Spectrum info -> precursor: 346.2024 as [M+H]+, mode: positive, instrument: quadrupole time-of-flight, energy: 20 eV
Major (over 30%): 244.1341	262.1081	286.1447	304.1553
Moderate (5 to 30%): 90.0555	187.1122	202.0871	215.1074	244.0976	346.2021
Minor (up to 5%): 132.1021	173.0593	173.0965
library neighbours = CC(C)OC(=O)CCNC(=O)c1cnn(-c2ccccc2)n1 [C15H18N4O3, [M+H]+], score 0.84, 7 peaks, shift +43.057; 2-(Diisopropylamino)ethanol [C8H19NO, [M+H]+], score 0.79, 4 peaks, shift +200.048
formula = C20H27NO4
smiles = Cc1cc2occ(CC(=O)NCCC(=O)OC(C)C)c2cc1C(C)C
